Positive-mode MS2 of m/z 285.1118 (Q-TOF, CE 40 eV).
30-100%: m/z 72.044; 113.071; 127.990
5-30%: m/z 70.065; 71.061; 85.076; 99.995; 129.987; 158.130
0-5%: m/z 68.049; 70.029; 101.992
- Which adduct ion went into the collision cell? [M+H]+
- Neutral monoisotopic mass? 284.1040
- Possible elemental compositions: C12H17ClN4O2 (+1.8 ppm), C11H17N4O3P (+2.5 ppm), C12H25ClOS2 (+3.5 ppm), C11H22Cl2N2O2 (-4.6 ppm), C10H21FN2O2S2 (+5.9 ppm); 35 CHNOPSFCl formulas within 10 ppm
- Write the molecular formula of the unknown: C12H17ClN4O2
- Which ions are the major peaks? 127.990 C5H3ClNO+, 113.071 C5H9N2O+, 72.044 C3H6NO+
- Sum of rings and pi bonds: 6
- Resolved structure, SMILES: CN(C)C(=O)N1CCN(C(=O)c2cc(Cl)c[nH]2)CC1
